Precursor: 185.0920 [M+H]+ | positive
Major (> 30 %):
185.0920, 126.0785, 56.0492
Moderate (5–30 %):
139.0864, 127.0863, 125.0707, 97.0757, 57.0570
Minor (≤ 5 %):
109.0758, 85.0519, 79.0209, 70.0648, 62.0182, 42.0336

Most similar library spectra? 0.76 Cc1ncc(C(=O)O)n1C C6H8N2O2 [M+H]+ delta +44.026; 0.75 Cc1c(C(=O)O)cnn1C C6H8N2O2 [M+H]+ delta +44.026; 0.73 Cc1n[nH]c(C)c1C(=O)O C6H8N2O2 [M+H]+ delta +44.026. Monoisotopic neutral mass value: 184.0848. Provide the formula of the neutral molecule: C8H12N2O3. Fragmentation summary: 139.0864 C7H11N2O+; 127.0863 C6H11N2O+; 126.0785 C6H10N2O+; 125.0707 C6H9N2O+; 97.0757 C5H9N2+. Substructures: carboxylic acid; pyrazole. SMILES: Cc1nn(C)c(C)c1OCC(=O)O. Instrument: Orbitrap ID-X. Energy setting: NCE 30.
